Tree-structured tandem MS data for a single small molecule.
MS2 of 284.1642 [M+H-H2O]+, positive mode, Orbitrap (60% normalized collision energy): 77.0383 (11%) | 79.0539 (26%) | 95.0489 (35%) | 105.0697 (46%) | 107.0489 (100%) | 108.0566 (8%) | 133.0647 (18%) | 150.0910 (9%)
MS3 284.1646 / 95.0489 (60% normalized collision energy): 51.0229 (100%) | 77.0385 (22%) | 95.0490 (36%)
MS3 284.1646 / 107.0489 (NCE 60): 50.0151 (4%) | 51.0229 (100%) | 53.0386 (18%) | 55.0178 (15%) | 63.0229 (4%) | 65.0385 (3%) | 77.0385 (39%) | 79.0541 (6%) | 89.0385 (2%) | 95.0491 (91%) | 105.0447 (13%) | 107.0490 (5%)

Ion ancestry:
C18H22NO2+, minus C12H15NO gives C6H7O+
C18H22NO2+, minus C11H15NO gives C7H7O+
Q: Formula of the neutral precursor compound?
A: C18H23NO3
Q: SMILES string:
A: CC(COc1ccccc1)NC(C)C(O)c1ccc(O)cc1
Q: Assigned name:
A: isoxsuprine
